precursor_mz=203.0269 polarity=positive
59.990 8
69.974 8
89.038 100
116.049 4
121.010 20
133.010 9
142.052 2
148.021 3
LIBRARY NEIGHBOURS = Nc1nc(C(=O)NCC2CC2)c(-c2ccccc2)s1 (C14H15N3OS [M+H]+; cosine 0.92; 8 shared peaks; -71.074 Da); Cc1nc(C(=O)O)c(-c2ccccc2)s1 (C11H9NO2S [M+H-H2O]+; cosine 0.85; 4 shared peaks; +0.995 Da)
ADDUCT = [M+H-H2O]+
NEUTRAL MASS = 220.0306
FORMULA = C10H8N2O2S
PRECURSOR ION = C10H7N2OS+
SMILES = Nc1nc(C(=O)O)c(-c2ccccc2)s1
INSTRUMENT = Orbitrap ID-X
COLLISION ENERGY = 60% (normalized)
